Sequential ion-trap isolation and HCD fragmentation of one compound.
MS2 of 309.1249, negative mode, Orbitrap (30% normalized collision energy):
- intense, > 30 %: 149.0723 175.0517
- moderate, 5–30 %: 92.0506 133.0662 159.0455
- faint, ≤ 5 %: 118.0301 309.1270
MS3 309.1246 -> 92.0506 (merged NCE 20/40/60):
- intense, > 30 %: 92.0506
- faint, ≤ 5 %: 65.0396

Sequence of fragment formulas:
C18H17N2O3- -(C12H11NO3)-> C6H6N-
What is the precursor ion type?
[M-H]-
Elemental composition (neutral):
C18H18N2O3
Write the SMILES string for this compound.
O=C(Nc1cccc(C(=O)NC)c1)C1CCOc2ccccc21
